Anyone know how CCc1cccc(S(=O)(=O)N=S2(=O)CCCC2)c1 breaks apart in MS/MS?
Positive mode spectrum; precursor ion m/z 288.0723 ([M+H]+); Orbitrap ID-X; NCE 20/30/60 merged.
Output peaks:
MAJOR [above 30% of base peak]: 79.054 [C6H7+], 103.054 [C8H7+], 123.080, 169.032 [C8H9O2S+], 288.073 | MODERATE [5-30%]: 61.010, 77.038 [C6H5+], 95.049, 105.069 [C8H9+], 151.958 [C3H4O3S2+], 162.951 [C4H3O3S2+], 163.959 [C4H4O3S2+], 181.994 [C4H8NO3S2+] | MINOR [below 5%]: 120.048 [C4H10NOS+], 133.948, 150.951 [C3H3O3S2+]
